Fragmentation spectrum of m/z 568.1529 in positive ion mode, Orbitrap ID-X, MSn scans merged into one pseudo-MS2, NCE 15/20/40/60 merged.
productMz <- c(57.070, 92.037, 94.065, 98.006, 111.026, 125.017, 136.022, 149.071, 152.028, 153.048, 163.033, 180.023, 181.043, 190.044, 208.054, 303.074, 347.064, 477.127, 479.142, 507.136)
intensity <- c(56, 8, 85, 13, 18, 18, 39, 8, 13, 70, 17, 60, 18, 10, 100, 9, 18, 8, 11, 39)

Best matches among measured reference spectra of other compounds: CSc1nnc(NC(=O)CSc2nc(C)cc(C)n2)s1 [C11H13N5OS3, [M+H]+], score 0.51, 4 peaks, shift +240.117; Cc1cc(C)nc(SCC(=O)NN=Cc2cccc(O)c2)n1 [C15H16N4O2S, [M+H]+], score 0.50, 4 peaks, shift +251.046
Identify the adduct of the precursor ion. [M+H]+
Which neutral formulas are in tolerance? C32H18FN7O3 (+0.2 ppm), C23H29N5O8S2 (-0.2 ppm), C15H30FN7O11S2 (+4.8 ppm); 322 CHNOPSFCl formulas within 5 ppm
Elemental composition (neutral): C23H29N5O8S2
Q: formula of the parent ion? C23H30N5O8S2+
Assign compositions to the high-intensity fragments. 208.054 C9H10N3OS+; 180.023 C7H6N3OS+; 153.048 C7H9N2S+; 94.065 C6H8N+; 57.070 C4H9+
Which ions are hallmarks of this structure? 57.070 = butyl cation
How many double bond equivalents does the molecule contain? 12
Please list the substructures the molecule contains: ester; amide; lactam; carbamate; thioether; thiazole
Structure, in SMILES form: CCC=C(C(=O)NC1C(=O)N2C(C(=O)OCOC(=O)C(C)(C)C)=C(COC(N)=O)CSC12)c1csc(N)n1
Identify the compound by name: Cefcapene pivoxil
